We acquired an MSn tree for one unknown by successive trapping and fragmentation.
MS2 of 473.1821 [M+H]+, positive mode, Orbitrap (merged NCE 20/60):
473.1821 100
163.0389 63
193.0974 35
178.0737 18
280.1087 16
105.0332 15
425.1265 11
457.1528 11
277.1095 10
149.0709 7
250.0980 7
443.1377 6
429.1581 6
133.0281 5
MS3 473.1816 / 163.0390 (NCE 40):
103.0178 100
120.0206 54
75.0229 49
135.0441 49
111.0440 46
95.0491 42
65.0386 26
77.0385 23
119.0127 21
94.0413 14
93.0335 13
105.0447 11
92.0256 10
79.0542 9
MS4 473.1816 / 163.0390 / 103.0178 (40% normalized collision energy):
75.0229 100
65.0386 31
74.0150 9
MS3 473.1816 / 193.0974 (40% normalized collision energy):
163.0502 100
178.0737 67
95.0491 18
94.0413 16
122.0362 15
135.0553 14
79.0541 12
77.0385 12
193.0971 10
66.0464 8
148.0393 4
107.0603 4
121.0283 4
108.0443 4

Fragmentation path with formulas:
C26H25N4O5+, minus C17H18N4O2 gives C9H7O3+, minus C2H4O2 gives C7H3O+
FORMULA	C26H24N4O5
CLASS	Benzenoids > Benzene and substituted derivatives > Anilides
SMILES	CNc1nc(-c2cccc(NC(=O)c3ccc(C(=O)OC)cc3)c2)c2cc(OC)c(OC)cc2n1
NAME	Lotamilast
